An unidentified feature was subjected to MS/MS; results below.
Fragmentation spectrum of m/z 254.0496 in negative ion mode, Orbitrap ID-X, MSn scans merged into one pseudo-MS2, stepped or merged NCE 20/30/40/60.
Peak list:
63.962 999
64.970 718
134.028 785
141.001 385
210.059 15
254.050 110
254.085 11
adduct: [M-H]-
formula: C11H13NO4S
smiles: C(=C)CN(C)S(=O)(=O)c1cccc(C(=O)O)c1
